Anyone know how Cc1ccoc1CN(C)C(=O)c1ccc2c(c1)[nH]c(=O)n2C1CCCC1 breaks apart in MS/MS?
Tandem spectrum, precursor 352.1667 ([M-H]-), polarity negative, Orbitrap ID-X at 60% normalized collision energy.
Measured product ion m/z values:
188.046	100
132.032	30
200.095	21
256.109	15
284.104	13
133.040	9
160.051	8
190.061	7
146.048	6
203.082	6
